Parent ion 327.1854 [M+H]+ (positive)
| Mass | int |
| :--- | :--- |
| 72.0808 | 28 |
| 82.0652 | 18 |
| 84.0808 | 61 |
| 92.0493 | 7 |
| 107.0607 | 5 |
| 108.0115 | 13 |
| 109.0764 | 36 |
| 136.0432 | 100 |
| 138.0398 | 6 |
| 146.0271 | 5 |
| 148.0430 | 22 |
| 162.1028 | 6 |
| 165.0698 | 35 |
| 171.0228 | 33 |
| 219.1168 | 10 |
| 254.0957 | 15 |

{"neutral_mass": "326.1776", "formula": "C15H26N4O2S", "diagnostic_ions": "84.0808 = tetrahydropyridinium (piperidine type)", "rdbe": "5", "groups": "sulfonamide, pyridine, piperidine", "smiles": "C1(Nc2cccc(C)n2)CCN(S(=O)(=O)N(CC)CC)CC1", "name": "N,N-diethyl-4-[(6-methylpyridin-2-yl)amino]piperidine-1-sulfonamide", "instrument": "Bruker timsTOF Pro 2", "collision_energy": "40 eV", "ccs": "170.9"}
